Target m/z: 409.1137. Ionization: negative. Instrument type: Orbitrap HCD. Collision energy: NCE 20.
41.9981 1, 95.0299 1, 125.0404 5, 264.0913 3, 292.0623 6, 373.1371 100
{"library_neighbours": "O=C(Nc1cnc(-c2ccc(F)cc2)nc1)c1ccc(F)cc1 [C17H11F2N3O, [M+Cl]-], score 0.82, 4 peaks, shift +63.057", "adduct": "[M+Cl]-", "candidate_formulas": "C20H20F2N2O3 (+0.3 ppm), C17H27ClN2O3S (+3.2 ppm), C15H29ClFO5P (+4.8 ppm); 50 CHNOPSFCl formulas within 5 ppm", "formula": "C20H20F2N2O3", "smiles": "O=C(NOCc1ccc(F)cc1)C1CCCN(C(=O)c2ccc(F)cc2)C1"}
